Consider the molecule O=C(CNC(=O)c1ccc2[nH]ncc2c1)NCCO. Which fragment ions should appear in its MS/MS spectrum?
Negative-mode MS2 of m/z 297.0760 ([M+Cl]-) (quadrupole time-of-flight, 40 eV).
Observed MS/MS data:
peak 99.0181 / 6 <C3H3N2O2->, peak 117.0455 / 57 <C7H5N2->, peak 142.0407 / 39 <C8H4N3->, peak 144.0438 / 6, peak 145.0409 / 4 <C8H5N2O->, peak 156.0568 / 27 <C9H6N3->, peak 160.0532 / 15, peak 172.0508 / 100 <C9H6N3O->, peak 174.0675 / 27 <C9H8N3O->, peak 200.0391 / 6, peak 200.0459 / 17 <C10H6N3O2->, peak 200.0569 / 3, peak 200.0748 / 4, peak 202.0653 / 3, peak 243.0926 / 3, peak 261.0993 / 52 <C12H13N4O3->
